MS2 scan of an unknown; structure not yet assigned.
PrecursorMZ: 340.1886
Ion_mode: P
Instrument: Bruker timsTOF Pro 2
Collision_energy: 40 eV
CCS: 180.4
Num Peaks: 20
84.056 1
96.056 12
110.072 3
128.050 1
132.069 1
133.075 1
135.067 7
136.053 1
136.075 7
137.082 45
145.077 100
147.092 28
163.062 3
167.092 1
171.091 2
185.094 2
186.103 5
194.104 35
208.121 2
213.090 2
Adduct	[M+H]+
Neutral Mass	339.1808
Formula	C17H21N7O
Smiles	C(c1nc2ccccc2n1C)N1Cc2nnc(C)n2CC1C(=O)NC
